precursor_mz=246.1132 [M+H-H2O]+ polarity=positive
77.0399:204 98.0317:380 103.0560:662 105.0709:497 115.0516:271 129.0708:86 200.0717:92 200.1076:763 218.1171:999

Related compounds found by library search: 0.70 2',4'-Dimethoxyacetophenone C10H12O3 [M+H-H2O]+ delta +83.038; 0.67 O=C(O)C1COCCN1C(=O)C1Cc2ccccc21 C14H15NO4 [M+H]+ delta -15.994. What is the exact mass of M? 263.1158. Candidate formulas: C15H13N5 (-2.3 ppm), C14H17NO4 (+2.8 ppm), C14H18ClN3 (-9.3 ppm), C5H16F3N7S (+9.5 ppm); 15 CHNOPSFCl formulas within 10 ppm. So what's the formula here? C14H17NO4. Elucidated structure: O=C(O)c1cccc(CCNC(=O)C2CCCO2)c1. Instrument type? Bruker timsTOF Pro 2. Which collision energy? stepped 20/40/60 eV. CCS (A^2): 158.6.
